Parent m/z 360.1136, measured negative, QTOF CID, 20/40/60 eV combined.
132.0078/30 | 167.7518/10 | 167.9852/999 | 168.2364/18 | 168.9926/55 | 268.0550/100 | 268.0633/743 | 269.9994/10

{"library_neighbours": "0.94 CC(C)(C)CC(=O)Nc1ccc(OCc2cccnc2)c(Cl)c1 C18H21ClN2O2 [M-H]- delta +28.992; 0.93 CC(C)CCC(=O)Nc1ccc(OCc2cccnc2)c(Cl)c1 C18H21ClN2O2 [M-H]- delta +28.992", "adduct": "[M-H]-", "neutral_mass": "361.1193", "formula": "C18H20ClN3O3", "precursor_ion": "C18H19ClN3O3-", "groups": "amide, primary amine, benzene ring, pyridine, aryl chloride", "smiles": "NC(C(=O)Nc1ccc(OCc2cccnc2)c(Cl)c1)C1CCCO1"}
